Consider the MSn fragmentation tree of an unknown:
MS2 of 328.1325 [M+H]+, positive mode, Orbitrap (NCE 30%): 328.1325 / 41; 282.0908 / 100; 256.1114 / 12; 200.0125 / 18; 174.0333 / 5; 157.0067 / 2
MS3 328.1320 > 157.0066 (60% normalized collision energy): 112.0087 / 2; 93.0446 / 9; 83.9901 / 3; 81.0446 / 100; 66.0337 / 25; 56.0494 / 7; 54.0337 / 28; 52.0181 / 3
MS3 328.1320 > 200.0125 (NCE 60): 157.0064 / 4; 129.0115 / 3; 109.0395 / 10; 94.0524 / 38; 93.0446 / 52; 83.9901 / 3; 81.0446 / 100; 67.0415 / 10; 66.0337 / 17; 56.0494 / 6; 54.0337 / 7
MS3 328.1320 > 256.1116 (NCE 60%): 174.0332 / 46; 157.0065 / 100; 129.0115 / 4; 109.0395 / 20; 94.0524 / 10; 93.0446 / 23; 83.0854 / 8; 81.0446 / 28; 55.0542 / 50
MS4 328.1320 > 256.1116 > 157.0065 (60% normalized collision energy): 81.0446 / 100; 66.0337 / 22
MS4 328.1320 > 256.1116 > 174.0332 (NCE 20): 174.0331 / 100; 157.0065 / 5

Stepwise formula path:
C14H22N3O4S+ -(C9H17NO2)-> C5H5N2O2S+
C14H22N3O4S+ -(C8H16O)-> C6H6N3O3S+
C14H22N3O4S+ -(C3H4O2)-> C11H18N3O2S+ -(C6H13N)-> C5H5N2O2S+
C14H22N3O4S+ -(C3H4O2)-> C11H18N3O2S+ -(C6H10)-> C5H8N3O2S+
{"formula": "C14H21N3O4S", "smiles": "CCOC(=O)NS(=O)(=O)c1cnccc1NC1CCCCC1", "name": "ethyl [4-(cyclohexylamino)-3-pyridinyl]sulfonylcarbamate"}
